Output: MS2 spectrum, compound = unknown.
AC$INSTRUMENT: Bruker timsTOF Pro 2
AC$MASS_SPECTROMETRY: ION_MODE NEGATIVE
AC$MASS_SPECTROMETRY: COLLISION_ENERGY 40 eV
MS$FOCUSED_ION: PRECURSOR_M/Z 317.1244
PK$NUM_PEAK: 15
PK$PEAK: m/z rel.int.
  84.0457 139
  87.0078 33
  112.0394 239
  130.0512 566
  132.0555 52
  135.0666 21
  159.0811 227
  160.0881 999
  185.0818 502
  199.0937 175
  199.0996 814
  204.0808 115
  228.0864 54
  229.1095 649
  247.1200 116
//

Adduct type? [M-H]-. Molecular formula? C15H18N4O4. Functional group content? carboxylic acid; amide; morpholine; pyrazole; pyrimidine. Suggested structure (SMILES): Cc1cc(C)n2nc(C)c(C(=O)N3CCOC(C(=O)O)C3)c2n1.
